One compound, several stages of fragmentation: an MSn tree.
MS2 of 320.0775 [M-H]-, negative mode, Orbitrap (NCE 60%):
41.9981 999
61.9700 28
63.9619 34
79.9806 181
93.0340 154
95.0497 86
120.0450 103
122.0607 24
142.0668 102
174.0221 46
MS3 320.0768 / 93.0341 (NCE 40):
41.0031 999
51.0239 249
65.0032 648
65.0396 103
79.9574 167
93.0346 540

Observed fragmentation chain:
C13H16F2NO4S-, minus C7H11F2NO3S gives C6H5O-
- Write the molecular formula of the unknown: C13H17F2NO4S
- Structure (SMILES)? Cc1oc(C)cc1S(=O)(=O)NC(=O)C1CCCC(F)(F)C1
